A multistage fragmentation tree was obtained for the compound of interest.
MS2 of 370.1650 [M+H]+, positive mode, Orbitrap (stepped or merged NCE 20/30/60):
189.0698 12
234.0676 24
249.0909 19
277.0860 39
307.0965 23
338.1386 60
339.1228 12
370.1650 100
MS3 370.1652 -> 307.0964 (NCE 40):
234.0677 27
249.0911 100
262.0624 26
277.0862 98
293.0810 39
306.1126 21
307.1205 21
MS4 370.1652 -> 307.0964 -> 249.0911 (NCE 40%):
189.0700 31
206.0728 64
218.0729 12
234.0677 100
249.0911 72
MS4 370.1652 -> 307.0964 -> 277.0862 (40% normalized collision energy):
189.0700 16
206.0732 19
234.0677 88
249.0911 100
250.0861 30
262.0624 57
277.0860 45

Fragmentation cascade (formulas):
C21H24NO5+ -(C2H9NO)-> C19H15O4+ -(C2H2O2)-> C17H13O2+
C21H24NO5+ -(C2H9NO)-> C19H15O4+ -(CH2O)-> C18H13O3+
Elemental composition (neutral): C21H23NO5. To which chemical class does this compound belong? Organoheterocyclic compounds > Benzazepines. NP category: Alkaloids; Tyrosine alkaloids; Isoquinoline alkaloids. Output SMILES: COc1cc2c(cc1O)C1(OC)Cc3ccc4c(c3C1N(C)CC2)OCO4. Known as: Fumaritridine. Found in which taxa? Fumaria rostellata.
